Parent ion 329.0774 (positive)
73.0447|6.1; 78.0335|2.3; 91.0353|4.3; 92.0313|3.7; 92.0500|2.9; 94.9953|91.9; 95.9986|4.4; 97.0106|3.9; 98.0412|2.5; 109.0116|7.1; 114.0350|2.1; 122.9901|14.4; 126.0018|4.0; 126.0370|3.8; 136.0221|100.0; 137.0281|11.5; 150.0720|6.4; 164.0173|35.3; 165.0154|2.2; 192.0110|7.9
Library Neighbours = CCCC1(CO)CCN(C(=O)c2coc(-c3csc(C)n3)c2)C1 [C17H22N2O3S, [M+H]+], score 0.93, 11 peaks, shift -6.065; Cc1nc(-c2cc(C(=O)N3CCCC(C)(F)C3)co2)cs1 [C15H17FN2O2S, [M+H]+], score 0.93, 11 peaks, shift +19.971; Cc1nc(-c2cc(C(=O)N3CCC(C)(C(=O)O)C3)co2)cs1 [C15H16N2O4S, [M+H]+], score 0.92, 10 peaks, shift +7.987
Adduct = [M+H]+
Candidate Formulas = C14H14F2N2O3S (+2.5 ppm), C13H16N2O6S (-8.5 ppm), C9H12F4N6OS (-8.6 ppm); 95 CHNOPSFCl formulas within 10 ppm
Formula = C14H14F2N2O3S
Fragments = 192.0110 C9H6NO2S+, 150.0720 C6H10F2NO+, 136.0221 C7H6NS+, 92.0313 C3H4F2N+, 91.0353 C4H5F2+, 73.0447 C4H6F+
Smiles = Cc1nc(-c2cc(C(=O)N3CCC(O)(C(F)F)C3)co2)cs1
Instrument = Bruker timsTOF Pro 2
Collision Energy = 60 eV
Ccs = 175.9
